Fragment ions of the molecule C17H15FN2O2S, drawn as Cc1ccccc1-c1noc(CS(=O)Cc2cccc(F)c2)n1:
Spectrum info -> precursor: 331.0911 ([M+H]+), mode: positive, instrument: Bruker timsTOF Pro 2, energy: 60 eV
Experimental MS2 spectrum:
strong (>30%): 109.0450 [C7H6F+]
medium (5-30%): 77.0389 [C6H5+] 83.0293 104.0498 131.0605 [C8H7N2+]
weak (<5%): 79.0544 [C6H7+] 89.0389 [C7H5+] 91.0544 [C7H7+] 106.0647 107.0494 116.0496 132.0442 149.0711
Ion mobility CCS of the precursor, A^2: 164.9
